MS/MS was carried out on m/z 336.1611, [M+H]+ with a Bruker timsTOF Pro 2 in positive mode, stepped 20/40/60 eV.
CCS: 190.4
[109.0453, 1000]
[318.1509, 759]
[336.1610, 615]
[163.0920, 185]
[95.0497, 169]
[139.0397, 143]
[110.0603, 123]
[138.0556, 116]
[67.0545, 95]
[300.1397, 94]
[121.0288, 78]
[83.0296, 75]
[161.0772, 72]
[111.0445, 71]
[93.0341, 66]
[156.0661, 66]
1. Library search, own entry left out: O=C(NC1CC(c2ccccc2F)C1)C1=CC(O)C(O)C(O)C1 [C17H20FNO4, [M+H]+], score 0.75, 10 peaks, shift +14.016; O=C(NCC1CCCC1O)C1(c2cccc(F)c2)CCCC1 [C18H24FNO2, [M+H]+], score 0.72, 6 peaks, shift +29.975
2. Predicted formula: C18H22FNO4
3. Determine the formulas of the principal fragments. 318.1509 C18H21FNO3+; 163.0920 C11H12F+; 110.0603 C6H8NO+; 109.0453 C7H6F+; 95.0497 C6H7O+
4. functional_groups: amide, alcohol, benzene ring, aryl fluoride
5. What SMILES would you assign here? O=C(NC1CCC(c2cccc(F)c2)C1)C1=CC(O)C(O)C(O)C1
